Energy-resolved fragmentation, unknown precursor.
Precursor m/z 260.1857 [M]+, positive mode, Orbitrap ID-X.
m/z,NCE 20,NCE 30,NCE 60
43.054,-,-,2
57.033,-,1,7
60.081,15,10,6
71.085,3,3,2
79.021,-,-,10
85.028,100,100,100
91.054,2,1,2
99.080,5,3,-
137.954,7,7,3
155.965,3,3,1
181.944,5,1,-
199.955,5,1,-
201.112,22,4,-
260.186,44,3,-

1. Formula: C13H26NO4+
2. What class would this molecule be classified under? Fatty Acyls / Fatty acid esters
3. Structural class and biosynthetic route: Fatty acids; Fatty esters
4. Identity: (R)-3-CARBOXY-2-(HEXANOYLOXY)-N,N,N-TRIMETHYLPROPAN-1-AMINIUM
5. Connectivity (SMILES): CCCCCC(=O)OC(CC(=O)O)C[N+](C)(C)C
6. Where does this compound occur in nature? Homo sapiens
